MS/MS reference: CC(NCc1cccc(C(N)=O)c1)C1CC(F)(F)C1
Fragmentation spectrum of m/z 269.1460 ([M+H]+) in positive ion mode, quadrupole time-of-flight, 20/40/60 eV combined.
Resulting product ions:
134.061 100 C8H8NO+
106.066 18
269.147 13 C14H19F2N2O+
77.040 8
79.055 8
151.087 3 C8H11N2O+
116.050 2
